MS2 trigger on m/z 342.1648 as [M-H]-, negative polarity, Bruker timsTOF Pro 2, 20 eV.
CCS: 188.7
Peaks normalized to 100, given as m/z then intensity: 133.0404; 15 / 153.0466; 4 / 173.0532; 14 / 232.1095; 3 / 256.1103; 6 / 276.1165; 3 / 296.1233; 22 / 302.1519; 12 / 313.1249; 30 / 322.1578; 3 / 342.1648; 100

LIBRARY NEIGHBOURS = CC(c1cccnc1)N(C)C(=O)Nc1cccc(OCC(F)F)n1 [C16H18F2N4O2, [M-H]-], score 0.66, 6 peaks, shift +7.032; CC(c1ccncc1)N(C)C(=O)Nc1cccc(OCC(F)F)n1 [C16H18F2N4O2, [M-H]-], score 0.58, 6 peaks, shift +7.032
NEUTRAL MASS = 343.1707
CANDIDATE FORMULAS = C19H25N3OS (+0.7 ppm), C11H21N9O4 (+1.2 ppm), C14H20F3N7 (-3.4 ppm), C16H23F2N3O3 (+3.9 ppm), C21H26ClNO (+5.2 ppm); 43 CHNOPSFCl formulas within 10 ppm
FORMULA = C16H23F2N3O3
PRECURSOR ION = C16H22F2N3O3-
FRAGMENTS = 322.1578 C16H21FN3O3-; 313.1249 C14H17F2N3O3-; 302.1519 C16H20N3O3-; 296.1233 C14H16F2N3O2-; 232.1095 C12H14N3O2-; 173.0532 C7H7F2N2O-; 153.0466 C7H6FN2O-; 133.0404 C7H5N2O-
SMILES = C(C)ON1CCC(CC(=O)Nc2cccc(OCC(F)F)n2)CC1
NAME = N-[6-(2,2-difluoroethoxy)pyridin-2-yl]-2-(1-ethoxypiperidin-4-yl)acetamide
